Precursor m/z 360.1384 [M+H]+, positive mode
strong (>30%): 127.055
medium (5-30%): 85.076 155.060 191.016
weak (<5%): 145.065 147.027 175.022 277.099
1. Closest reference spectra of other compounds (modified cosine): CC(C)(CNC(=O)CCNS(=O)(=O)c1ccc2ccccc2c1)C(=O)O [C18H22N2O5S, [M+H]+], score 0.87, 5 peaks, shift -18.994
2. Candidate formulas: C18H21N3O3S (+2.1 ppm), C15H28ClF2NS2 (-2.4 ppm), C15H25ClF3NOS (+3.8 ppm); 79 CHNOPSFCl formulas within 10 ppm
3. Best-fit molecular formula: C18H21N3O3S
4. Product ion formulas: 277.099 C14H17N2O2S+, 191.016 C10H7O2S+, 127.055 C10H7+, 85.076 C4H9N2+
5. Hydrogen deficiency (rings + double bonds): 10
6. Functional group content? sulfonamide, urea, benzene ring, piperazine
7. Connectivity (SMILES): O=C(NC1CC1)N1CCN(S(=O)(=O)c2ccc3ccccc3c2)CC1
8. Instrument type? Bruker timsTOF Pro 2
9. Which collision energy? 40 eV
10. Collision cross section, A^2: 183.2
